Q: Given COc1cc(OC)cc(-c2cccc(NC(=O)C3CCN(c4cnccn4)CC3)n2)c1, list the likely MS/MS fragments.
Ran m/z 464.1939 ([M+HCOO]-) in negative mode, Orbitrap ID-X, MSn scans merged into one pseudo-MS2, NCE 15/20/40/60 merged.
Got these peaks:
30-100%: 214.0745; 229.0981 [C13H13N2O2-]; 418.1887 [C23H24N5O3-]
5-30%: 94.0409 [C4H4N3-]; 184.0640; 188.0828 [C10H10N3O-]; 213.0668 [C12H9N2O2-]; 241.0615 [C13H9N2O3-]
